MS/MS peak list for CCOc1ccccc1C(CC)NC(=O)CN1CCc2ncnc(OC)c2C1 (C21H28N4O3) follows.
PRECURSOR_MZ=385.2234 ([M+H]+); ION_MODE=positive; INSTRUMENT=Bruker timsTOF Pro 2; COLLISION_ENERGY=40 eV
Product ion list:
           m/e    intensity %
-----------------------------
      135.0811            100
      107.0495             85
      178.0981             39
      163.1124             31
      137.0718             27
       91.0545             13
      134.0729              4
       96.0448              4
      121.0650              4
      149.0711              3
       79.0546              2
Ion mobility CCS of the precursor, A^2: 201.6
